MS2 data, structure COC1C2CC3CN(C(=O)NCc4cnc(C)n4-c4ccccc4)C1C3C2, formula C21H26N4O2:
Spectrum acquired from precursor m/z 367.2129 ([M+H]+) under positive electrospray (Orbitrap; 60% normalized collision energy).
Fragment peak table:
104.0493 11
130.0650 13 C9H8N+
159.0914 7 C10H11N2+
171.0916 22 C11H11N2+
172.0994 3 C11H12N2+
214.0973 100 C12H12N3O+
